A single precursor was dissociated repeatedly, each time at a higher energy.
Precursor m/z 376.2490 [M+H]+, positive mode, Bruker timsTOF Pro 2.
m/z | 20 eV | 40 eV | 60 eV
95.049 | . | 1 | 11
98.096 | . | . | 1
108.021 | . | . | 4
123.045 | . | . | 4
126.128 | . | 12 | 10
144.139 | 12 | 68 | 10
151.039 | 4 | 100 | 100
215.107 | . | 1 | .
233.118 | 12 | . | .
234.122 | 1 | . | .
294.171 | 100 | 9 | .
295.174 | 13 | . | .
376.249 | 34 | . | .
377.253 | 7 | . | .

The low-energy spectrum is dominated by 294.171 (C16H24NO4+), the high-energy spectrum by 151.039 (C8H7O3+).
Question: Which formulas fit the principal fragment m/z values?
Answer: 294.171 C16H24NO4+, 233.118 C14H17O3+, 151.039 C8H7O3+, 144.139 C8H18NO+, 126.128 C8H16N+, 95.049 C6H7O+
Question: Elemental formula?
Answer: C22H33NO4
Question: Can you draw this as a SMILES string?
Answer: CCCC1(CO)CCN(C(=O)c2ccc(OC)cc2OC2CCCCC2)C1
